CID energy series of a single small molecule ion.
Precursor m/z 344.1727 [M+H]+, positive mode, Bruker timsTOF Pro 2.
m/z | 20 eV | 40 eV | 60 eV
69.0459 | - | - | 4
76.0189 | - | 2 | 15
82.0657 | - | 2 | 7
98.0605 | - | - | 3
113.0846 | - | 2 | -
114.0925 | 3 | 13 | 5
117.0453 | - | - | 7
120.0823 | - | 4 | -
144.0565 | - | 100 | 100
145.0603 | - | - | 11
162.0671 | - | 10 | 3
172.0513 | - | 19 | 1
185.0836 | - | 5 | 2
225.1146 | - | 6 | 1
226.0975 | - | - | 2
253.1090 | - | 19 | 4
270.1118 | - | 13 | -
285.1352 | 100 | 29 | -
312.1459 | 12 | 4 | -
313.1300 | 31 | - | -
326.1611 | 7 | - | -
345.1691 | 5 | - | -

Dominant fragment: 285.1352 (C15H17N4O2+) at low energy, 144.0565 (C8H6N3+) at high energy.
Q: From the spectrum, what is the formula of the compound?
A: C17H21N5O3
Q: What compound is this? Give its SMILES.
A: CNC(=O)C1(COC)CCCN1C(=O)c1cc(-n2cccn2)ccn1
